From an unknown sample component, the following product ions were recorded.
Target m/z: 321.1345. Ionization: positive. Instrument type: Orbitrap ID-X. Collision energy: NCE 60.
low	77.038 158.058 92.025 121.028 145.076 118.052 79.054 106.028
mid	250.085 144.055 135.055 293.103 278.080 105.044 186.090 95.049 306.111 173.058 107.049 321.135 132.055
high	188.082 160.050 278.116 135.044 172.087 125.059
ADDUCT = [M+H]+
FRAGMENTS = 293.103 C16H13N4O2+, 278.080 C15H10N4O2+, 135.055 C7H7N2O+
FORMULA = C18H16N4O2
GROUPS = methoxy, benzene ring, imidazole
NAME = 1-ETHYL-6-[5-(3-METHOXYPHENYL)-1,2,4-OXADIAZOL-3-YL]-1H-1,3-BENZODIAZOLE
SMILES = CCn1cnc2ccc(-c3noc(-c4cccc(OC)c4)n3)cc21
